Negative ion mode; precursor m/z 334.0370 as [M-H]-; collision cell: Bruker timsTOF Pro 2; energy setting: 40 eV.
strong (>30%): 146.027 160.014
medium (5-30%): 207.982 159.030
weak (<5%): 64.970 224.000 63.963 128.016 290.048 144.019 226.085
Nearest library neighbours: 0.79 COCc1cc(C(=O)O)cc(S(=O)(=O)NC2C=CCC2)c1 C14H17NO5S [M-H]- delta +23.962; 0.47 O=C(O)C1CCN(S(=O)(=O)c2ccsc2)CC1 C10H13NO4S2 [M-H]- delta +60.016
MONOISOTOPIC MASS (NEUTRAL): 335.0439
Formula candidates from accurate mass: C13H12F3NO4S (+1.1 ppm), C12H11F2NO8 (-3.0 ppm), C10H20Cl2NO5P (-4.0 ppm), C13H15F2NO3S2 (-5.6 ppm), C15H13NO6S (-6.2 ppm); 91 CHNOPSFCl formulas within 10 ppm
Which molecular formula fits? C13H12F3NO4S
Record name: 3-[(cyclopent-2-en-1-yl)sulfamoyl]-5-(trifluoromethyl)benzoic acid
Identify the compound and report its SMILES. O=C(O)c1cc(C(F)(F)F)cc(S(=O)(=O)NC2C=CCC2)c1
